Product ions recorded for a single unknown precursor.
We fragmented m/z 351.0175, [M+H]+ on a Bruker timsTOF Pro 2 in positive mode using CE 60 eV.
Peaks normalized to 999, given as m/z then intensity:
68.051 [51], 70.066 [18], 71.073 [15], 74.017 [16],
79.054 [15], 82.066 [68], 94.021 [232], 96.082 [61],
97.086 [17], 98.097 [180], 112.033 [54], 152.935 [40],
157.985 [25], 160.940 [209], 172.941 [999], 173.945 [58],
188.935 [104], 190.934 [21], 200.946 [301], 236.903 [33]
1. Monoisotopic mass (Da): 350.0100
2. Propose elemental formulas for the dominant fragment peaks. 172.941 C6H3BrF+; 98.097 C6H12N+; 94.021 C6H3F+
3. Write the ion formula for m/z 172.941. C6H3BrF+
4. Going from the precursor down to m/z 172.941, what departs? C6H14N2O2S
5. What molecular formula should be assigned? C12H16BrFN2O2S
6. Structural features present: secondary amine, sulfonamide, benzene ring, pyrrolidine, aryl fluoride, aryl bromide
7. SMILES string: O=S(=O)(NCCC1CCNC1)c1ccc(F)cc1Br
8. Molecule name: 2-bromo-4-fluoro-N-[2-(pyrrolidin-3-yl)ethyl]benzene-1-sulfonamide
